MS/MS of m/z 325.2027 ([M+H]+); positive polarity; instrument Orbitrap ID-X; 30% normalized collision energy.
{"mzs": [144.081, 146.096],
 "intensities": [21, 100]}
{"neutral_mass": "324.1950", "formula": "C19H24N4O", "fragments": "146.096 C10H12N+; 144.081 C10H10N+", "smiles": "CN1Cc2ccccc2C(NC(=O)c2ccnn2C2CCCC2)C1"}
